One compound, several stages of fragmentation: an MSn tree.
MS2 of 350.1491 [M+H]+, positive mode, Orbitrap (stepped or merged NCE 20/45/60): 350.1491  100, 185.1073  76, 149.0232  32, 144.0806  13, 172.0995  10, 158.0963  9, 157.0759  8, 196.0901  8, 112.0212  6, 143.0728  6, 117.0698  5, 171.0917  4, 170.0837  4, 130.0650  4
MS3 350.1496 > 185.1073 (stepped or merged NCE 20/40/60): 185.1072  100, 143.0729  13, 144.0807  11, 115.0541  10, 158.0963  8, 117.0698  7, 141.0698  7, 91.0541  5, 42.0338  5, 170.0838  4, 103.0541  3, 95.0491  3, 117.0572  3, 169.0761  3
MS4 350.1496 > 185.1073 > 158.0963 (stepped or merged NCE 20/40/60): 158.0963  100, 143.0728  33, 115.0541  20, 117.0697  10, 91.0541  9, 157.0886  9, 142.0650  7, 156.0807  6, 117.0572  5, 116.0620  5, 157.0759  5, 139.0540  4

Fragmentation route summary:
C20H20N3O3+ -(C8H7NO3)-> C12H13N2+ -(CHN)-> C11H12N+
Q: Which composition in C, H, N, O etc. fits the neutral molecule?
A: C20H19N3O3
Q: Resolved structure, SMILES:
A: Cn1nccc1-c1ccc(CCNC(=O)c2ccc3c(c2)OCO3)cc1
